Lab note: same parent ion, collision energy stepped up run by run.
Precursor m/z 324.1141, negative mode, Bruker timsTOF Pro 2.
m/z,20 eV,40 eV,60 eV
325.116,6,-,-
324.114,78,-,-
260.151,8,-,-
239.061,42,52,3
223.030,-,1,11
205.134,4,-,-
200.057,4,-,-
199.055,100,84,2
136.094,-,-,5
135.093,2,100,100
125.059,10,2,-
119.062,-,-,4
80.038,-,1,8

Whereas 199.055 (C8H11N2O2S-) is the most intense fragment under gentle conditions, 135.093 (C8H11N2-) prevails under harsh ones.
ADDUCT	[M-H]-
FRAGMENTS	199.055 C8H11N2O2S-, 135.093 C8H11N2-
FORMULA	C13H19N5O3S
SMILES	CC(C)c1nc(NS(=O)(=O)c2cn3c(n2)CCCC3C)no1
